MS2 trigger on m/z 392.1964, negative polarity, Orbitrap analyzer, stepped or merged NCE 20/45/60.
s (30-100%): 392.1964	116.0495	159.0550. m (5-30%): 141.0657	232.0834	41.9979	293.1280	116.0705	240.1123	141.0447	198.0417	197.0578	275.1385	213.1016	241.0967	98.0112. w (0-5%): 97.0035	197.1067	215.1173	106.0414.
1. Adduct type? [M-H]-
2. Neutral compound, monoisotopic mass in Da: 393.2052
3. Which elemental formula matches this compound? C23H27N3O3
4. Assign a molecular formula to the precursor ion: C23H26N3O3-
5. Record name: EiM08-08651
6. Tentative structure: C(Cc1ccc(OC)cc1)NC(=O)C(NC(=O)c1cc2ccccc2[nH]1)C(C)C
